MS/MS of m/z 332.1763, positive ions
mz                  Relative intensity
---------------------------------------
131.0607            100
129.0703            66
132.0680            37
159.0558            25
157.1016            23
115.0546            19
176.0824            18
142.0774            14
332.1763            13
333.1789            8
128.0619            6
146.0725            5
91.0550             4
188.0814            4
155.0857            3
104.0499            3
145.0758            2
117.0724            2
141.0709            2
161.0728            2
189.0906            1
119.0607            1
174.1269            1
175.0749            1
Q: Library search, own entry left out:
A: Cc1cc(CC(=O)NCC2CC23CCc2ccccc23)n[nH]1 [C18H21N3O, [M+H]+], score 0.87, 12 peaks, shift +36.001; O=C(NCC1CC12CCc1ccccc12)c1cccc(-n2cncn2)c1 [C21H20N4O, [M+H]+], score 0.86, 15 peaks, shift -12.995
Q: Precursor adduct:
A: [M+H]+
Q: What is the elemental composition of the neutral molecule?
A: C21H21N3O
Q: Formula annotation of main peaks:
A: 176.0824 C9H10N3O+; 159.0558 C9H7N2O+; 157.1016 C12H13+; 142.0774 C11H10+; 132.0680 C8H8N2+; 131.0607 C8H7N2+; 129.0703 C10H9+; 115.0546 C9H7+
Q: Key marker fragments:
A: 91.0550 = benzyl/tropylium
Q: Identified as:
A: N-({2',3'-dihydrospiro[cyclopropane-1,1'-inden]-3-yl}methyl)-2-{1H-pyrrolo[2,3-b]pyridin-3-yl}acetamide
Q: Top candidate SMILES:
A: O=C(Cc1c[nH]c2ncccc12)NCC1CC12CCc1ccccc12
Q: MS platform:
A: Bruker timsTOF Pro 2
Q: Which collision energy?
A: 40 eV
Q: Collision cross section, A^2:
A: 170.7
